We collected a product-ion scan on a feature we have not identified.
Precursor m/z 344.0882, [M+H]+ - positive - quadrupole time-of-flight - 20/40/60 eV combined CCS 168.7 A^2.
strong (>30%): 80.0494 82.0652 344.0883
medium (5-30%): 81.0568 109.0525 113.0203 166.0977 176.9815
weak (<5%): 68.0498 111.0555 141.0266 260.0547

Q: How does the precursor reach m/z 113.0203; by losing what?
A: C8H13N3O3S
Q: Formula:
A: C14H15F2N3O3S
Q: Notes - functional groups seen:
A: sulfonamide, benzene ring, piperidine, aryl fluoride
Q: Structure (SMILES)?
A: Cc1noc(C2CCN(S(=O)(=O)c3ccc(F)c(F)c3)CC2)n1
